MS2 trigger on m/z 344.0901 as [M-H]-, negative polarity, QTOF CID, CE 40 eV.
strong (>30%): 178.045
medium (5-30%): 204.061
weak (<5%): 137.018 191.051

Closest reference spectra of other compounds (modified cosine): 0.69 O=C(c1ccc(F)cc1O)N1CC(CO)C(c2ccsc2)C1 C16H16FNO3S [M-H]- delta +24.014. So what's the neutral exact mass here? 345.0970. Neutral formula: C17H19N3OS2. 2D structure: C(c1ccccc1)S(=O)CCNc1nc(C)nc2scc(C)c12.
